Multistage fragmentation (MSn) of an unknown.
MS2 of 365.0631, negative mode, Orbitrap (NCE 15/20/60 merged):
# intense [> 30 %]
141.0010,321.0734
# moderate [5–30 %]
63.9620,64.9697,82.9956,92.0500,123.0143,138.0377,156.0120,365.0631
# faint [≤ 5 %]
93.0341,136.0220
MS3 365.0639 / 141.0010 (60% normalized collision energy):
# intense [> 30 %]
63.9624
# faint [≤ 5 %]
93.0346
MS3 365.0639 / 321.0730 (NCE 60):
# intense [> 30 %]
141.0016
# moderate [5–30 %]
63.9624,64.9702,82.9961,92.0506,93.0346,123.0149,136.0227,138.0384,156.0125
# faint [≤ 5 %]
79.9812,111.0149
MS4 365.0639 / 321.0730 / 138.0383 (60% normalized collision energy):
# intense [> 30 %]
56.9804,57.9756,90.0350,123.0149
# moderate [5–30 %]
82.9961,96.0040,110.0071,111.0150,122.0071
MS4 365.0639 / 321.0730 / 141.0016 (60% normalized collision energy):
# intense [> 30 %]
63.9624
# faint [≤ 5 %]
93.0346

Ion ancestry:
C16H17N2O4S2-, minus C10H12N2O2S gives C6H5O2S-
C16H17N2O4S2-, minus CO2 gives C15H17N2O2S2-, minus C8H9NO2S gives C7H8NS-
C16H17N2O4S2-, minus CO2 gives C15H17N2O2S2-, minus C9H12N2S gives C6H5O2S-
Q: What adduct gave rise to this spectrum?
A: [M-H]-
Q: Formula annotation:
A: C16H18N2O4S2
Q: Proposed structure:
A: O=C(O)c1sccc1CN1CCN(S(=O)(=O)c2ccccc2)CC1
